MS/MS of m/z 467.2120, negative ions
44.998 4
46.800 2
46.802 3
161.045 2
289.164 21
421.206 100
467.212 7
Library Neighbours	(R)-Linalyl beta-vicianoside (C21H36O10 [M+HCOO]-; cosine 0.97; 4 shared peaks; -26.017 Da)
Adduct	[M+HCOO]-
Neutral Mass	422.2152
Formula	C19H34O10
Fragments	421.206 C19H33O10-; 289.164 C14H25O6-; 44.998 CHO2-
Neutral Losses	CH2O2 (formic acid from the adduct) to 421.206
Class	Lipids and lipid-like molecules > Fatty Acyls > Fatty acyl glycosides
Np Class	Fatty acids > Fatty acyl glycosides
Smiles	C=CC(CCCCC)OC1OC(COC2OCC(O)C(O)C2O)C(O)C(O)C1O
Name	1-Octen-3-yl primeveroside
Reported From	Sedum sarmentosum, Trifolium subterraneum, Trifolium resupinatum, among others
Instrument	Orbitrap ID-X
Collision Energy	NCE 15%
